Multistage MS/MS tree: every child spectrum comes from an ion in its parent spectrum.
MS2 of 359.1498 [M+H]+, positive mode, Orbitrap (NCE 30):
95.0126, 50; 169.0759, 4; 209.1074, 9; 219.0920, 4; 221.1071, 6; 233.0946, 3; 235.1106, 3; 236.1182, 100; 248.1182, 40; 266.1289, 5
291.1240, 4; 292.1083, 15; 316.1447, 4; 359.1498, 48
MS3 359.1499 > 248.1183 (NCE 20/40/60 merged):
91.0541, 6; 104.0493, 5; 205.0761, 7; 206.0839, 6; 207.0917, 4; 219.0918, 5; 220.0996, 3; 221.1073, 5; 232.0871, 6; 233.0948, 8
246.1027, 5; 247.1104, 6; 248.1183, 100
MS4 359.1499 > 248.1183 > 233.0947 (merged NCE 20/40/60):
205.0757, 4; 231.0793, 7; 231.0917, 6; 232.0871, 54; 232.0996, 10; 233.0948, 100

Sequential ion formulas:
C21H19N4O2+ -(C5H5NO2)-> C16H14N3+ -(CH3)-> C15H11N3+
Question: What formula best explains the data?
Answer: C21H18N4O2
Question: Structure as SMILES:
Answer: Cc1ccccc1-n1nc2c(c1-n1cccc1)CN(C(=O)c1ccco1)C2
